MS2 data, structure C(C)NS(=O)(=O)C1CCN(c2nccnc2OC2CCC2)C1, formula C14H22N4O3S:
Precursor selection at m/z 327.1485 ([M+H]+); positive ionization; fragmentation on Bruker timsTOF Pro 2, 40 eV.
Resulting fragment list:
HIGH: 164.0825 [C8H10N3O+]
MID: 135.0556 [C7H7N2O+] 147.0559 [C8H7N2O+] 218.1296 [C12H16N3O+]
LOW: 97.0399 [C4H5N2O+] 119.0610 [C7H7N2+] 122.0354 [C5H4N3O+] 124.0511 [C5H6N3O+] 136.0523 136.0876 [C7H10N3+] 137.0716 [C7H9N2O+] 146.0722 [C8H8N3+] 148.0873 [C8H10N3+] 149.0590 162.0668 [C8H8N3O+] 163.0739 177.0904 178.0981 [C9H12N3O+] 273.1021 [C10H17N4O3S+]
Collision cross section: 175.5
